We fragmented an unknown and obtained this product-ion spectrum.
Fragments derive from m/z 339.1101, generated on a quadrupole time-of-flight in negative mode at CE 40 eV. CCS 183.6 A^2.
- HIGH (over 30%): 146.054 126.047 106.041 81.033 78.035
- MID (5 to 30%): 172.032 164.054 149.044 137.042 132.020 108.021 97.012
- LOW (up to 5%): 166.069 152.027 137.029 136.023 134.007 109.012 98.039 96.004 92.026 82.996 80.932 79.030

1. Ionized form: [M-H]-
2. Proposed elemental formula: C15H18F2N4OS
3. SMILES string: n1(CC(F)F)ccc(NC(=O)N2CCc3sccc3C2CC)n1
